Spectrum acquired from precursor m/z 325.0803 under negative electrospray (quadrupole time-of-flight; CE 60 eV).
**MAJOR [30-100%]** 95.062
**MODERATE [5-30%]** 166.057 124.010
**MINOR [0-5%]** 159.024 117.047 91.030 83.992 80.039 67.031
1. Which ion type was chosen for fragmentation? [M-H]-
2. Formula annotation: C13H18N4O2S2
3. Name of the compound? 1-ethyl-N-(6-methyl-4,5,6,7-tetrahydro-1,3-benzothiazol-2-yl)-1H-pyrazole-4-sulfonamide
4. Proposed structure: CCn1cc(S(=O)(=O)Nc2nc3c(s2)CC(C)CC3)cn1
